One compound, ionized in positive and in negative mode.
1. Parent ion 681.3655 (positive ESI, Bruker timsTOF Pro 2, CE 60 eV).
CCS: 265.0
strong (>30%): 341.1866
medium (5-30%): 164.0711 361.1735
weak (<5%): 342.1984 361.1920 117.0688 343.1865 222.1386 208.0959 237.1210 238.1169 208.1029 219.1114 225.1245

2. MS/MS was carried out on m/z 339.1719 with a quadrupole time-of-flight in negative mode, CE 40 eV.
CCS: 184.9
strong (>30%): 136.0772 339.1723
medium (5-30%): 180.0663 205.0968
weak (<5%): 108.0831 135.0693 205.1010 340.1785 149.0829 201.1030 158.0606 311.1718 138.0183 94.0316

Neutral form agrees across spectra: 340.1791 from 681.3655 as [2M+H]+; 340.1792 from 339.1719 as [M-H]-.
{"formula": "C20H24N2O3", "fragments": "from the [2M+H]+ precursor, 341.1866 C20H25N2O3+; 164.0711 C9H10NO2+", "smiles": "CC(C)c1cc(C(=O)N2CCOC(Cc3ccccc3)C2)cc(O)n1"}
